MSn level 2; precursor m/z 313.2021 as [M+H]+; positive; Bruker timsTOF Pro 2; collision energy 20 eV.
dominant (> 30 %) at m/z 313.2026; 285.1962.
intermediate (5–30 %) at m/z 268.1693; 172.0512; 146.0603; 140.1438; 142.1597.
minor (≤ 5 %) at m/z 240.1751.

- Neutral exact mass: 312.1950
- Precursor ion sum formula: C18H25N4O+
- Give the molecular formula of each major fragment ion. 172.0512 C9H6N3O+, 142.1597 C9H20N+, 140.1438 C9H18N+
- If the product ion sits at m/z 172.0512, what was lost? C9H19N
- Give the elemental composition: C18H24N4O
- How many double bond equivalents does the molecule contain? 9
- Predicted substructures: amide; benzene ring; piperidine
- SMILES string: n1n[nH]c(-c2ccccc2)c1C(=O)N1CCCC(CC(C)C)C1
